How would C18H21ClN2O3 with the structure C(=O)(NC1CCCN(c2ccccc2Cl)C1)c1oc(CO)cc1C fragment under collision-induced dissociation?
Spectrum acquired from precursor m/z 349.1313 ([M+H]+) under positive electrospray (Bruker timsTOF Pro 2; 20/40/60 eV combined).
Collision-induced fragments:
**5-30%** 138.0109 [C7H5ClN+], 139.0394 [C7H7O3+], 140.0276 [C7H7ClN+], 152.0267 [C8H7ClN+], 166.0422 [C9H9ClN+], 222.1128 [C12H16NO3+]
**30-100%** 194.0734 [C11H13ClN+], 349.1319 [C18H22ClN2O3+]
Ion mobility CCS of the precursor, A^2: 184.0
